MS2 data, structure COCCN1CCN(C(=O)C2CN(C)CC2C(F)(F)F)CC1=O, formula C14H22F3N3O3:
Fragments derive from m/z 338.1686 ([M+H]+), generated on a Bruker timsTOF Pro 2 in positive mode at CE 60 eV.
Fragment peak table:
#m/z (Th)  Height
152.0691  100
112.0565  34
109.0269  30
137.0218  29
89.0201  20
150.0535  16
130.0469  14
82.0659  13
